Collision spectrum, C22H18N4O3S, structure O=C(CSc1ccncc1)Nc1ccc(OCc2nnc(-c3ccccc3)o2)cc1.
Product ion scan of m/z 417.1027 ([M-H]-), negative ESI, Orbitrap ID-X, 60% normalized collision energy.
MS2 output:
strong (>30%): 110.007 [C5H4NS-] 134.025 [C7H4NO2-]
medium (5-30%): 106.030 [C6H4NO-] 137.007 [C7H5OS-]
